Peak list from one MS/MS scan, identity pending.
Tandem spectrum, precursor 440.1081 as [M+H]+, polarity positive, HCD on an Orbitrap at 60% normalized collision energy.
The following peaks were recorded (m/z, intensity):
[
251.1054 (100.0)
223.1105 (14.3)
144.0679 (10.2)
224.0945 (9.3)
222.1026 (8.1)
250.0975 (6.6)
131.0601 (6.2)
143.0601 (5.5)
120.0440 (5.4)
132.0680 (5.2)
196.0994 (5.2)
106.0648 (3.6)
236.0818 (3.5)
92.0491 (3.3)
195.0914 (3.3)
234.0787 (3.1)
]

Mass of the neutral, [M+H]+ basis: 440.1081 - 1.0073 = 439.1008 Da
Elemental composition C22H18FN3O4S (+1.4 ppm, RDBE 15), picked from 133 formulas within 5 ppm.
What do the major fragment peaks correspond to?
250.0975 C15H12N3O+, loss of C7H7FO3S
236.0818 C14H10N3O+, loss of C8H9FO3S
222.1026 C14H12N3+, loss of C8H7FO4S
143.0601 C9H7N2+, loss of C13H12FNO4S
132.0680 C8H8N2+, loss of C14H11FNO4S
131.0601 C8H7N2+, loss of C14H12FNO4S
92.0491 C6H6N+, loss of C16H13FN2O4S
Which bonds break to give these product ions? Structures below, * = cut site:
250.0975 *Nc1ccc(-n2c(C)nc3ccccc3c2=O)cc1
236.0818 *Nc1ccc(-n2c(*)nc3ccccc3c2=O)cc1
92.0491 *Nc1ccc(*)cc1
Structure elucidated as COc1ccc(S(=O)(=O)Nc2ccc(-n3c(C)nc4ccccc4c3=O)cc2)cc1F; its formula is C22H18FN3O4S.
